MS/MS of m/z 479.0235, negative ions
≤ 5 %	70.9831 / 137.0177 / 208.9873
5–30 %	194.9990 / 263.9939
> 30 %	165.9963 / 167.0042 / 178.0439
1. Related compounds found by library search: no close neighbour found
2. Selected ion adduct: [M+Cl]-
3. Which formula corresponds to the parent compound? C17H15F3N4O3S2
4. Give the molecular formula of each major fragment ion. 165.9963 C7H4NO2S-
5. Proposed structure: Cc1nnc2sc(C(=O)NCc3ccc(S(=O)(=O)C(F)(F)F)cc3)c(N)c2c1C
6. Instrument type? Orbitrap ID-X
7. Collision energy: 60% (normalized)
